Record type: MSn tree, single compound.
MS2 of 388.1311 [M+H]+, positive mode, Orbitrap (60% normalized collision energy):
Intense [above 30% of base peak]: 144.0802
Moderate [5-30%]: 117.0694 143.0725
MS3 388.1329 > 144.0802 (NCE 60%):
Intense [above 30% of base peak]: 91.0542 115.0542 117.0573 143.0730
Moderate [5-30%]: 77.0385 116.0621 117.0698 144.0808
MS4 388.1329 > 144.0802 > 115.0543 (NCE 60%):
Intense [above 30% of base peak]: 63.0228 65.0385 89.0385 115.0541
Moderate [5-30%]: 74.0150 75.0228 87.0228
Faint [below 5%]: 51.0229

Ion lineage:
C19H22N3O4S+ -(C9H12N2O4S)-> C10H10N+ -(CH3N)-> C9H7+
Question: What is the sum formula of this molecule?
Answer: C19H21N3O4S
Question: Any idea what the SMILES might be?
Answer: COc1ccc(S(=O)(=O)NCCc2c[nH]c3ccccc23)cc1NC(C)=O
